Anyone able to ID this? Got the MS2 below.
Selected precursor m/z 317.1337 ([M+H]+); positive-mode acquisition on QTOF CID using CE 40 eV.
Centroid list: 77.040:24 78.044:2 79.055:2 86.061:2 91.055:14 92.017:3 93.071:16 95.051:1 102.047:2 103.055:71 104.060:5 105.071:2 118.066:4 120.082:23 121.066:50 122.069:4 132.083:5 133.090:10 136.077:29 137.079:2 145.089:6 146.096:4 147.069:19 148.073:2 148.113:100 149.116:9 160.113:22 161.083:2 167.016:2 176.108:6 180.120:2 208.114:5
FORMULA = C14H21FN2O3S
SMILES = FC(C)(C)C(=O)NC(C)c1ccc(S(=O)(=O)N(C)C)cc1
